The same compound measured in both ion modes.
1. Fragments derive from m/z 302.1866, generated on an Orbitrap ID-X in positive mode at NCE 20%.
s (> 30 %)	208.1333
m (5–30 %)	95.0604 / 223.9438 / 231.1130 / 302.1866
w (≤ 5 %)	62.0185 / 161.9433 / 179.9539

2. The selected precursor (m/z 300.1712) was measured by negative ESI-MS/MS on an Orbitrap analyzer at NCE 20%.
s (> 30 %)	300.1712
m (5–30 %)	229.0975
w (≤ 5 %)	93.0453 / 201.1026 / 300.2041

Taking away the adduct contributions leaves 301.1793 from 302.1866 as [M+H]+, 301.1785 from 300.1712 as [M-H]-.
- Formula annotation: C17H23N3O2
- Assign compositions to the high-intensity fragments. from the [M+H]+ precursor, 231.1130 C13H15N2O2+; 208.1333 C12H18NO2+; 95.0604 C5H7N2+
- Elucidated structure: O=C(Nc1ccncc1)C1CCCCC1C(=O)N1CCCC1
